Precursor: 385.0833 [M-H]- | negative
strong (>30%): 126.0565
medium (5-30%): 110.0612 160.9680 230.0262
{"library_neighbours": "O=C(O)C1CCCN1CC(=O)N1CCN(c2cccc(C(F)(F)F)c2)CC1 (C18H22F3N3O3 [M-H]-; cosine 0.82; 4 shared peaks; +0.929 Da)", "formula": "C16H20Cl2N4O3", "smiles": "O=C(O)C1CCCN1CC(=O)N1CCN(c2ncc(Cl)cc2Cl)CC1", "instrument": "Bruker timsTOF Pro 2", "collision_energy": "40 eV", "ccs": "193.6"}
